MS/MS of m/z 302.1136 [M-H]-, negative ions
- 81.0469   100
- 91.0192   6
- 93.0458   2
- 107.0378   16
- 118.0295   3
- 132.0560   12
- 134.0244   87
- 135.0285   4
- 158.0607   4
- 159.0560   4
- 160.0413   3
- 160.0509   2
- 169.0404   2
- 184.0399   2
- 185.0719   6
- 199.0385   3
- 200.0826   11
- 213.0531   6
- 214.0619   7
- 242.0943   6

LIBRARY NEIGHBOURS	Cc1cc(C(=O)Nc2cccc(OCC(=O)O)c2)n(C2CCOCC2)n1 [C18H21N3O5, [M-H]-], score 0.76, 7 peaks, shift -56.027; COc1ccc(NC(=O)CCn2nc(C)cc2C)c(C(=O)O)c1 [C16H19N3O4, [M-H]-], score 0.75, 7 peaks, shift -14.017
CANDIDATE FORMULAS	C10H17F4N3O3 (+0.9 ppm), C15H17N3O4 (-3.4 ppm), C8H14F5N7 (-7.3 ppm); 35 CHNOPSFCl formulas within 10 ppm
FORMULA	C15H17N3O4
GROUPS	carboxylic acid, amide, methoxy, benzene ring, pyrazole
SMILES	CCn1nc(C)cc1C(=O)Nc1ccc(C(=O)O)c(OC)c1
INSTRUMENT	Bruker timsTOF Pro 2
COLLISION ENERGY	60 eV
CCS	175.1
